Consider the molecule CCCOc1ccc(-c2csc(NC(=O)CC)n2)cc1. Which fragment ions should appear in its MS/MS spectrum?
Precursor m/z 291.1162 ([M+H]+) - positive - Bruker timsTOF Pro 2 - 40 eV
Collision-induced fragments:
strong (>30%): 193.043 235.090
medium (5-30%): 134.060 151.022 166.033 192.036
CCS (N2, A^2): 174.0
